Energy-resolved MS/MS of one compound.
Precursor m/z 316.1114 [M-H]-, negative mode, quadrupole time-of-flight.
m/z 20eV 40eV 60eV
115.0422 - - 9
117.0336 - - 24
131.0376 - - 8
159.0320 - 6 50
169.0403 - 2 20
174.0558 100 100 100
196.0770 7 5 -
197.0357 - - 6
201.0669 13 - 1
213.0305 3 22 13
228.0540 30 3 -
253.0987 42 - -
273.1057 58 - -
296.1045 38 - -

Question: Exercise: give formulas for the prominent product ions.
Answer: 296.1045 C16H14N3O3-, 273.1057 C15H14FN2O2-, 253.0987 C15H13N2O2-, 201.0669 C11H9N2O2-, 174.0558 C10H8NO2-, 169.0403 C10H5N2O-
Question: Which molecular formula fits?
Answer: C16H16FN3O3
Question: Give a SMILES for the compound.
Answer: Cn1cc(C(=O)N2CC(F)CC2C(N)=O)c2ccccc2c1=O
Question: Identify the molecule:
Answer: (2S,4R)-4-fluoro-1-(2-methyl-1-oxo-1,2-dihydroisoquinoline-4-carbonyl)pyrrolidine-2-carboxamide
